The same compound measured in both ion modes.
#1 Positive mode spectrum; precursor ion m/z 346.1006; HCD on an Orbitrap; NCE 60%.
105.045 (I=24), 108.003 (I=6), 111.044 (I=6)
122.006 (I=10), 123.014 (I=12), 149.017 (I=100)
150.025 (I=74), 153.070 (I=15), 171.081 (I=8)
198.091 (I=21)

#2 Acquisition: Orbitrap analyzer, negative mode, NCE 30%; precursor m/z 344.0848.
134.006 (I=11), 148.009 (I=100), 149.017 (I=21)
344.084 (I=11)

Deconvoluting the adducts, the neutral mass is 345.0933 from 346.1006 as [M+H]+; 345.0921 from 344.0848 as [M-H]-.
Question: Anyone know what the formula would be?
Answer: C20H15N3OS
Question: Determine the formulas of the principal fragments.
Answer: from the [M+H]+ precursor, 198.091 C13H12NO+, 153.070 C12H9+, 150.025 C7H6N2S+, 149.017 C7H5N2S+, 105.045 C6H5N2+
Question: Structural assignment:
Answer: c1cccc(Oc2cccc(C=NNc3nc4ccccc4s3)c2)c1
